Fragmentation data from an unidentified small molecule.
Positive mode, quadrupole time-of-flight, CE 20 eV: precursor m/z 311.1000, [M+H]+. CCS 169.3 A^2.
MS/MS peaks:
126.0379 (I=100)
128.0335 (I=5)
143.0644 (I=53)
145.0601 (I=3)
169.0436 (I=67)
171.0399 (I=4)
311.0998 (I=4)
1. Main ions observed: 169.0436 C7H9N2OS+; 143.0644 C6H11N2S+; 126.0379 C6H8NS+
2. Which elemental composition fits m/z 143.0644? C6H11N2S+
3. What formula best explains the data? C13H18N4OS2
4. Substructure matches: urea; thiazole
5. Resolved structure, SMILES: Cc1csc(C(C)NC(=O)NC(C)c2nc(C)cs2)n1
6. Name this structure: 1,3-bis[1-(4-methyl-1,3-thiazol-2-yl)ethyl]urea
